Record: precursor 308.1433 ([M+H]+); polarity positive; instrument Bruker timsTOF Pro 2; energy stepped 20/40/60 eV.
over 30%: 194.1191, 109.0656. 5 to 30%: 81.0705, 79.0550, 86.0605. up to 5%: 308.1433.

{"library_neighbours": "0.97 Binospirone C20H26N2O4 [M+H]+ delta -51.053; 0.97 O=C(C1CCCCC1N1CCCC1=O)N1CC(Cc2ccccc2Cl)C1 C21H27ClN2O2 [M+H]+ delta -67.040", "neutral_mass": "307.1354", "candidate_formulas": "C15H21N3O2S (+1.9 ppm), C13H26NO3PS (-3.5 ppm), C13H23FNO4P (+3.7 ppm), C7H20ClF2N7O2 (+8.2 ppm); 32 CHNOPSFCl formulas within 10 ppm", "formula": "C15H21N3O2S", "smiles": "c1(CNC(=O)C2CCCCC2N2CCCC2=O)nccs1"}
